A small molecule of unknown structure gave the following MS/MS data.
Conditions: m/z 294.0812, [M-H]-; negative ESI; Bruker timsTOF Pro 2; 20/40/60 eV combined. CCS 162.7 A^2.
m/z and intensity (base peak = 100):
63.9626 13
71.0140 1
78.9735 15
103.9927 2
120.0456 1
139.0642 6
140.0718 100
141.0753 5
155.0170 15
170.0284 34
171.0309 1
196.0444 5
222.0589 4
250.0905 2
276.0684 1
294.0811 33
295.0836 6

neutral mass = 295.0878
precursor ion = C14H16NO4S-
fragments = 170.0284 C7H8NO2S-; 140.0718 C7H10NO2-; 78.9735 HNO2S-
formula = C14H17NO4S
rdbe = 7
groups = carboxylic acid; sulfonamide; benzene ring
smiles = O=C(O)C1CC1C1CC1NS(=O)(=O)Cc1ccccc1
